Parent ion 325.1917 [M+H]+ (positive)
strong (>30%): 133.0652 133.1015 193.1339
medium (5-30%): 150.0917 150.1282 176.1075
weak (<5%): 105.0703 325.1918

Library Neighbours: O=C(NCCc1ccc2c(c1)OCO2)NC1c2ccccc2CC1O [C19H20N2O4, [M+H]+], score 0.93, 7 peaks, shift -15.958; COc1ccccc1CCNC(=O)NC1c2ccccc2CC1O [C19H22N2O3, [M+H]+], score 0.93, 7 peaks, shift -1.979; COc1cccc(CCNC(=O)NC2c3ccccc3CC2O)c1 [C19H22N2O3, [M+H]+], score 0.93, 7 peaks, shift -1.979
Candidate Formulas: C20H24N2O2 (+2.0 ppm), C19H29ClO2 (-3.7 ppm), C17H28ClF3 (+3.9 ppm), C12H29ClN6S (-5.8 ppm), C13H21FN8O (+6.7 ppm); 27 CHNOPSFCl formulas within 10 ppm
Formula: C20H24N2O2
Smiles: Cc1cc(C)cc(CCNC(=O)NC2c3ccccc3CC2O)c1
Name: 1-[2-(3,5-dimethylphenyl)ethyl]-3-[(1R,2S)-2-hydroxy-2,3-dihydro-1H-inden-1-yl]urea
Instrument: Bruker timsTOF Pro 2
Collision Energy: 20 eV
Ccs: 260.6
